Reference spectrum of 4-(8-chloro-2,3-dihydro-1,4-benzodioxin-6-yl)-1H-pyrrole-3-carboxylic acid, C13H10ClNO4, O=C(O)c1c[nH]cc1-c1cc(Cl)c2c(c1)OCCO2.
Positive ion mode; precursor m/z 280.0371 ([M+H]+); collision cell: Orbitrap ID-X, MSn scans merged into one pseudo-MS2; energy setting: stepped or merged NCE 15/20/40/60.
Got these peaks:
m/z (Th),Abundance
62.015,7
87.023,3
88.031,10
114.034,4
115.042,23
143.036,73
150.010,6
171.031,36
178.005,5
189.042,3
199.026,8
201.078,3
206.000,8
227.058,76
236.047,4
262.026,100
